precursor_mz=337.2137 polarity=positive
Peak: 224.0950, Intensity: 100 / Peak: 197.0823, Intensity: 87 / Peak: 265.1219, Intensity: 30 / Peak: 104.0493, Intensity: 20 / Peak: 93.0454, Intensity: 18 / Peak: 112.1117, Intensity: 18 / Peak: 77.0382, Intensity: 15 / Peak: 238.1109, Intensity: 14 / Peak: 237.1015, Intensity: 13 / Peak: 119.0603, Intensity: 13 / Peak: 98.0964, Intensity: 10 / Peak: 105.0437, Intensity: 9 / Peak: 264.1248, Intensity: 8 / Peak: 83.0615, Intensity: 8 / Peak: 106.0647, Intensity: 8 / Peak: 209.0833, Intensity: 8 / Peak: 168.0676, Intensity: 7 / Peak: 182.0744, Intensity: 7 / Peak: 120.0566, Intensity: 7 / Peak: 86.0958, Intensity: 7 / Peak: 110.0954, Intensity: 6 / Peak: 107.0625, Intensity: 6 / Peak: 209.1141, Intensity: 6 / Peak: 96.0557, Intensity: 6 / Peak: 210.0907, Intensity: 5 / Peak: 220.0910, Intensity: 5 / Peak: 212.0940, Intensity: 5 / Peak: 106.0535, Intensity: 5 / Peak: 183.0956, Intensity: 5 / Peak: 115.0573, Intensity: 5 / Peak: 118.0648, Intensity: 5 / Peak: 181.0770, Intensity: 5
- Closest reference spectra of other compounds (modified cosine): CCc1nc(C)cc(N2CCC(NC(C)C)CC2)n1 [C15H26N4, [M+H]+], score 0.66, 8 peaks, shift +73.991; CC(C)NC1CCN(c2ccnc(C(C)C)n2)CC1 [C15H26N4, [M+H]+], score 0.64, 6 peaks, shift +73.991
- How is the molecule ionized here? [M+H]+
- Neutral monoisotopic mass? 336.2062
- Predicted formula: C19H24N6
- Give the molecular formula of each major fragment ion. 238.1109 C13H12N5+, 224.0950 C12H10N5+, 197.0823 C11H9N4+, 112.1117 C7H14N+, 77.0382 C6H5+
- Diagnostic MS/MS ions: 77.0382 = phenyl
- What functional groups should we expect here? tertiary amine; benzene ring; pyrrolidine
- Common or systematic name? N,N-diethyl-1-{3-phenyl-[1,2,4]triazolo[4,3-b]pyridazin-6-yl}pyrrolidin-3-amine
- SMILES: CCN(CC)C1CCN(c2ccc3nnc(-c4ccccc4)n3n2)C1
- Instrument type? Bruker timsTOF Pro 2
- Collision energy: 60 eV
- Collision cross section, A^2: 184.8
